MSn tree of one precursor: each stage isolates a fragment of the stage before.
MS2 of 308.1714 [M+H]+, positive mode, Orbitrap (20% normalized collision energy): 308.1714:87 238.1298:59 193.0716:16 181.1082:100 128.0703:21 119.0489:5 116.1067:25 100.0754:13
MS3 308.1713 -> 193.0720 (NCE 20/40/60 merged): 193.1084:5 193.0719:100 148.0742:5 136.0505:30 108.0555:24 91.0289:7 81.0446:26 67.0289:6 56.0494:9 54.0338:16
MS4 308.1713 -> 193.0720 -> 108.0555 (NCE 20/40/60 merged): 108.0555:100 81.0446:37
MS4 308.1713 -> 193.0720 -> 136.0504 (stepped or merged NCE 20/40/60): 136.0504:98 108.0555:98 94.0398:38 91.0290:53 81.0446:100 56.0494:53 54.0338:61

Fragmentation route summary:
C14H22N5O3+ -(C6H13NO)-> C8H9N4O2+ -(C3H3NO2)-> C5H6N3+
C14H22N5O3+ -(C6H13NO)-> C8H9N4O2+ -(C2H3NO)-> C6H6N3O+
Give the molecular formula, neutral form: C14H21N5O3. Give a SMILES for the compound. CCCC(=O)NCC(=O)Nc1cnc(N2CCOCC2)nc1.
